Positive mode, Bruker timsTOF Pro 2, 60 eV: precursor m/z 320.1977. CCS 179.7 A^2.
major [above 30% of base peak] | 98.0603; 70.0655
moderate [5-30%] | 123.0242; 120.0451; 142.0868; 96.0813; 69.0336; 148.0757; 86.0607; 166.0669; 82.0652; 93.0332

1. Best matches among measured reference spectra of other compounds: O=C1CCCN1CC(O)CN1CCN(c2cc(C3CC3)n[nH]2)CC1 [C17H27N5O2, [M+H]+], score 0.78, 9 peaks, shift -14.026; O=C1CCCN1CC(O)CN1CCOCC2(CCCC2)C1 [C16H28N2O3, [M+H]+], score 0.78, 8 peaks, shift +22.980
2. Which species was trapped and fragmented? [M+H]+
3. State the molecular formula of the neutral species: C17H25N3O3
4. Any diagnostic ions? 70.0655 = pyrrolinium (proline/pyrrolidine immonium)
5. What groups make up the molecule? lactam, phenol, alcohol, tertiary amine, aniline nitrogen, benzene ring, piperazine
6. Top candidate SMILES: O=C1CCCN1CC(O)CN1CCN(c2cccc(O)c2)CC1
